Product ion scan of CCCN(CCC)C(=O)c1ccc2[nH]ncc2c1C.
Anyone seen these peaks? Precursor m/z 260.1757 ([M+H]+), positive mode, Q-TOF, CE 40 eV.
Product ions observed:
No. ProductMz abundance
1 77.039 0.08
2 103.055 0.07
3 104.050 0.06
4 131.061 0.79
5 133.077 0.10
6 158.071 0.04
7 159.056 1.00
CCS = 161.6
